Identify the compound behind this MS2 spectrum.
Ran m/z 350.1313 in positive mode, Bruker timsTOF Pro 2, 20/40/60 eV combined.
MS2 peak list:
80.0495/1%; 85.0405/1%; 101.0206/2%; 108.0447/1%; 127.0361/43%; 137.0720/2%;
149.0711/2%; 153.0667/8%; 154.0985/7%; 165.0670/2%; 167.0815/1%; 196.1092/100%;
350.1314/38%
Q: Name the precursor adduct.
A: [M+H]+
Q: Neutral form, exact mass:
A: 349.1238
Q: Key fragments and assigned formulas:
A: 127.0361 C7H5F2+
Q: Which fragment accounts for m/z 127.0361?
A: C7H5F2+
Q: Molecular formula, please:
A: C17H17F2N3O3
Q: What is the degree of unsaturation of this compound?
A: 10
Q: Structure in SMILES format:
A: Cc1nnc(C23COCC2CN(C(=O)Cc2cccc(F)c2F)C3)o1
